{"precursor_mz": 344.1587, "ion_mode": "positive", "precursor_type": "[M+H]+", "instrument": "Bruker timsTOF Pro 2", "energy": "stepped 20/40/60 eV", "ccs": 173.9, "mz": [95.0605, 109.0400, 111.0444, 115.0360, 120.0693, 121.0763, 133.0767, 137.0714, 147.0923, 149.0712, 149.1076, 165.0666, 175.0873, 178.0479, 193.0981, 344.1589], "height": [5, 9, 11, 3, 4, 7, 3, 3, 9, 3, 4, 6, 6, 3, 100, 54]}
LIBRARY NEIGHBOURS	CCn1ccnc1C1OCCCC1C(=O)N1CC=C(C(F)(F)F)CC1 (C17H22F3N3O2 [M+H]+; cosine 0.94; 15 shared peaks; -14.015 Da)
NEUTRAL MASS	343.1508
FORMULA	C16H20F3N3O2
SMILES	Cn1ccnc1C1OCCCC1C(=O)N1CC=C(C(F)(F)F)CC1
